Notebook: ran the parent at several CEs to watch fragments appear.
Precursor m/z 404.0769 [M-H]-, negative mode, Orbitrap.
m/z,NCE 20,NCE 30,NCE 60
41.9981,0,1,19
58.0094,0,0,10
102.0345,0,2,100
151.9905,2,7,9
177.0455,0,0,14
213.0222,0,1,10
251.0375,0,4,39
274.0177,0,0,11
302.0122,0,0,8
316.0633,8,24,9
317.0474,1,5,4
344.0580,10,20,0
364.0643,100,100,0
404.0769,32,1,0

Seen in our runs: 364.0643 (C20H12ClFN3O-) tops the low-energy scan, 102.0345 (C7H4N-) tops the high-energy scan.
fragments: 364.0643 C20H12ClFN3O-; 344.0580 C20H11ClN3O-; 316.0633 C19H11ClN3-; 274.0177 C16H5ClN3-; 251.0375 C15H8ClN2-; 177.0455 C12H5N2-; 102.0345 C7H4N-; 41.9981 CNO-
formula: C20H15ClF3N3O
smiles: N#Cc1ccc(C2(C3CC3)c3cc(Cl)ccc3NC(=O)N2CC(F)(F)F)cc1
